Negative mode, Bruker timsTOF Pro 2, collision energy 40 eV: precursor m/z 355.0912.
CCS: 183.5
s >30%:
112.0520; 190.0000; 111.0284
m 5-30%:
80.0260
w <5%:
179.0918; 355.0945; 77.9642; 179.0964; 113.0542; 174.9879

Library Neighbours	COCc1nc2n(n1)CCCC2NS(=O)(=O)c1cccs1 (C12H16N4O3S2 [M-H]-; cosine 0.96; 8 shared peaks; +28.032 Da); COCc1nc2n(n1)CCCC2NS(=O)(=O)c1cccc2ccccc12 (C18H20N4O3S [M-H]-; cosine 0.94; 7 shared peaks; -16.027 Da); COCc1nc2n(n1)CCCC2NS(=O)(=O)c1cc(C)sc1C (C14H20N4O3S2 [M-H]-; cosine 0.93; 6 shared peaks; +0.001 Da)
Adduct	[M-H]-
Formula	C14H20N4O3S2
Precursor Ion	C14H19N4O3S2-
Fragments	190.0000 C6H8NO2S2-; 112.0520 C4H6N3O-; 111.0284 C6H7S-; 80.0260 C3H2N3-; 77.9642 NO2S-
Smiles	COCc1nc2n(n1)CCCC2NS(=O)(=O)c1cc(C)c(C)s1
